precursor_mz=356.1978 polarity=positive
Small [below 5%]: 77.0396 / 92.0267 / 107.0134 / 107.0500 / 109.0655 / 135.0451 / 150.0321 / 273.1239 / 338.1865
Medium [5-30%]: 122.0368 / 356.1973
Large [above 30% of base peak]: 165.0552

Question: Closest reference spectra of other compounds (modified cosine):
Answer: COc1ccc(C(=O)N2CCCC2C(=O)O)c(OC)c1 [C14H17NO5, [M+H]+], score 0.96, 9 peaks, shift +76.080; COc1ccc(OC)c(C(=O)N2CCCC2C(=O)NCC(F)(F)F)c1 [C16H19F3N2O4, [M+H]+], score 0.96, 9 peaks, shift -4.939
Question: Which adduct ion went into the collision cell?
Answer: [M+H]+
Question: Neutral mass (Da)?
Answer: 355.1896
Question: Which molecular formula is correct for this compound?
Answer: C20H25N3O3
Question: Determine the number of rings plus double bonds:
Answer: 10
Question: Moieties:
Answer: amide, methoxy, secondary amine, benzene ring, pyridine, piperidine
Question: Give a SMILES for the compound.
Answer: COc1ccc(C(=O)N2CCC(NCc3ccccn3)CC2)c(OC)c1
Question: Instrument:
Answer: Bruker timsTOF Pro 2
Question: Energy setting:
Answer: stepped 20/40/60 eV
Question: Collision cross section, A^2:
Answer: 182.6
